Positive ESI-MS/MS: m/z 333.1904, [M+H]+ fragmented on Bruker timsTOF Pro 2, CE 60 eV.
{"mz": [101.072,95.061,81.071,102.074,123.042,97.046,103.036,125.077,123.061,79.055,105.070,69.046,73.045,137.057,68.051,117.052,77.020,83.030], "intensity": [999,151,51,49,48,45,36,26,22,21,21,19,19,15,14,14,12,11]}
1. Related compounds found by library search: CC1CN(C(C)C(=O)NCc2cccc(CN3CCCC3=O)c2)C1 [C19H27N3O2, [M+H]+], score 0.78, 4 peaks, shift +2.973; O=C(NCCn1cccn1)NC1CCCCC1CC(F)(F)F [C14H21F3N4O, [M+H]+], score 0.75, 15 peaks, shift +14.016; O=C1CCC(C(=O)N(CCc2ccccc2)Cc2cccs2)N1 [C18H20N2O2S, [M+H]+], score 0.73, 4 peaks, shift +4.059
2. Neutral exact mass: 332.1824
3. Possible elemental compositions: C11H25N8O2P (-2.1 ppm), C15H23F3N4O (+2.2 ppm), C9H26ClFN8O2 (-6.0 ppm), C8H20F4N10 (+6.8 ppm), C14H25FN4O4 (-8.6 ppm); 28 CHNOPSFCl formulas within 10 ppm
4. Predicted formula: C15H23F3N4O
5. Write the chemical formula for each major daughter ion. 123.042 C5H6F3+, 103.036 C5H5F2+, 101.072 C4H9N2O+, 95.061 C5H7N2+, 81.071 C6H9+
6. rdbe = 5
7. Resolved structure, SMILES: C1(NC(=O)N(C)CCn2cccn2)CCCCC1CC(F)(F)F
